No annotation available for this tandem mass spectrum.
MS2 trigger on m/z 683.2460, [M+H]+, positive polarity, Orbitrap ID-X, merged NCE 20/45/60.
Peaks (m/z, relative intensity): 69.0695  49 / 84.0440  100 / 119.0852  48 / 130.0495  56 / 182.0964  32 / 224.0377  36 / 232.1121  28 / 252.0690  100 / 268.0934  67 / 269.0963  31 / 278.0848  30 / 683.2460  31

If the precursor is [M+H]+, then M = 683.2460 - 1.0073 = 682.2387 Da.
581 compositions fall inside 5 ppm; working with C35H42N2O8S2 (+0.7 ppm; RDBE 16).
Formulas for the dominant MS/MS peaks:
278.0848 C14H16NO3S+, loss of C21H27NO5S
252.0690 C12H14NO3S+, loss of C23H29NO5S
224.0377 C10H10NO3S+, loss of C25H33NO5S
182.0964 C13H12N+, loss of C22H31NO8S2
119.0852 C9H11+, loss of C26H32N2O8S2
69.0695 C5H9+, loss of C30H34N2O8S2
Substructures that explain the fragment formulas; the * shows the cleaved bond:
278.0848 *C=CC1=[N+](CC*)c2ccc(S(=O)(=O)O)cc2C1(C)C
252.0690 *CC[N+]1=C(*)C(C)(C)c2cc(S(=O)(=O)O)ccc21
224.0377 *C1=[N+](*)c2ccc(S(=O)(=O)O)cc2C1(C)C
182.0964 *C=C1N(CC)c2ccc(*)cc2C1(C)C
Our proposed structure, CCN1C(=CC=CC=CC=CC2=[N+](CCCCCC(=O)O)c3ccc(S(=O)(=O)O)cc3C2(C)C)C(C)(C)c2cc(S(=O)(=O)[O-])ccc21, matches the formula C35H42N2O8S2.
